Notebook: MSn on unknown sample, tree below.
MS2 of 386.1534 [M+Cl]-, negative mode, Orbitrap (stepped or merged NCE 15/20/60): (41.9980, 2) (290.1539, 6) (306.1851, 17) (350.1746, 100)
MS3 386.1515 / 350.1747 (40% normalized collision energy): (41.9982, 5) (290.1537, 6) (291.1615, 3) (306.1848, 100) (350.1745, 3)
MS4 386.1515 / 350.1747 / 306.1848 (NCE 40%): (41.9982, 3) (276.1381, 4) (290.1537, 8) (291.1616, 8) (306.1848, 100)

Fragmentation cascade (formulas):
C22H25ClNO3-, minus ClH gives C22H24NO3-, minus CO2 gives C21H24NO-
Formula	C22H25NO3
Class	Tetralins
Smiles	CC1(C)CCC(C)(C)c2cc(NC(=O)c3ccc(C(=O)O)cc3)ccc21
Name	Tamibarotene
